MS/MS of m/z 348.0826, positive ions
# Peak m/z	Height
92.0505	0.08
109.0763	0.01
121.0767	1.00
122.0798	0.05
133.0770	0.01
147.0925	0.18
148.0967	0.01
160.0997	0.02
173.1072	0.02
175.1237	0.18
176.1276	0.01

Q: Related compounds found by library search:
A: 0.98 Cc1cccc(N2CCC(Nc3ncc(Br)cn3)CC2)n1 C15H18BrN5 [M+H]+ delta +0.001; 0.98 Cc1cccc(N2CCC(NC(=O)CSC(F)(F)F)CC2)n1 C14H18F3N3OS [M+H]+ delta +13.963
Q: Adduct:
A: [M+H]+
Q: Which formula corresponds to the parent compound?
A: C15H18BrN5
Q: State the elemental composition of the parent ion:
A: C15H19BrN5+
Q: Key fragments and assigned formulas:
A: 175.1237 C11H15N2+, 147.0925 C9H11N2+, 121.0767 C7H9N2+, 92.0505 C6H6N+
Q: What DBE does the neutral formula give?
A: 9
Q: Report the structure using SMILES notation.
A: c1nc(NC2CCN(c3ccc(C)cn3)CC2)ncc1Br
Q: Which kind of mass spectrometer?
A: Bruker timsTOF Pro 2
Q: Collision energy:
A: 40 eV
Q: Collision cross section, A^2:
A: 180.2
